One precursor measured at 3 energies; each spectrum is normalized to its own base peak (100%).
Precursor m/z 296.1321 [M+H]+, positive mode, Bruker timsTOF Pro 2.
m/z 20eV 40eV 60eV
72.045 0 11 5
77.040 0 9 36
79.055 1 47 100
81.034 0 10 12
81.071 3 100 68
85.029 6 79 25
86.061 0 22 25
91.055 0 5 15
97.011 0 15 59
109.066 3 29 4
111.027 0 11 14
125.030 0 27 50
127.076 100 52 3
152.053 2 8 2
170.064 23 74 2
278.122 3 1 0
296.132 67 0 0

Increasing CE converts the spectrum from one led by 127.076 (C7H11O2+) to one led by 79.055 (C6H7+).
formula: C15H21NO3S
smiles: C(CC(=O)N1CCOC(c2cccs2)C1)C1CCCO1
name: 3-(oxolan-2-yl)-1-[2-(thiophen-2-yl)morpholin-4-yl]propan-1-one
